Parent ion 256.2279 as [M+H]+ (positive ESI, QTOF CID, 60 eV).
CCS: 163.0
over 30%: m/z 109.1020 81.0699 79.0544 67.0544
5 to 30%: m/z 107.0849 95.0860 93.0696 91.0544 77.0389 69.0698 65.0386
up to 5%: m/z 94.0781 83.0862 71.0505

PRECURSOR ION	C15H30NO2+
FORMULA	C15H29NO2
GROUPS	alcohol, secondary amine
SMILES	CC1CCC(O)(CNC(C)C2CCOCC2)CC1
